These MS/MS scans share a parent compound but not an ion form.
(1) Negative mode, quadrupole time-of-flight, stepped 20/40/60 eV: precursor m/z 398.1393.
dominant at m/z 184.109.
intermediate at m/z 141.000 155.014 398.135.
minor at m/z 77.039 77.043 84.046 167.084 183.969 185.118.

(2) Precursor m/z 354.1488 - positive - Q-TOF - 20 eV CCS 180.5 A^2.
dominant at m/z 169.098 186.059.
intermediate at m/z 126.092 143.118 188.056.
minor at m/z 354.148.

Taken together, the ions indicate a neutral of 353.1411 from 398.1393 as [M+HCOO]-, 353.1415 from 354.1488 as [M+H]+.
{"formula": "C16H23N3O4S", "fragments": "from the [M+H]+ precursor, 186.059 C8H12NO2S+, 169.098 C8H13N2O2+, 143.118 C7H15N2O+, 126.092 C7H12NO+", "smiles": "O=C(NCCCN1CCCC1=O)NCCS(=O)(=O)c1ccccc1"}
